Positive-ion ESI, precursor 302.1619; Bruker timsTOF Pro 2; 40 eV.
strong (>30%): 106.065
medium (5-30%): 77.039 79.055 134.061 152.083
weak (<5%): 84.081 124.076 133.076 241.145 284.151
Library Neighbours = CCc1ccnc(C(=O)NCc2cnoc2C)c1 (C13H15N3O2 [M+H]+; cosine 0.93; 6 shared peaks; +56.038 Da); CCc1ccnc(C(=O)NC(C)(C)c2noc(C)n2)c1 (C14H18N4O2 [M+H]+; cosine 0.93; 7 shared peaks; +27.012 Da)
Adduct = [M+H]+
Formula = C15H19N5O2
Fragments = 152.083 C7H10N3O+; 106.065 C7H8N+; 77.039 C6H5+
Smiles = Cc1ccc(C(=O)N2CCCCC2c2nc(=O)[nH][nH]2)nc1C
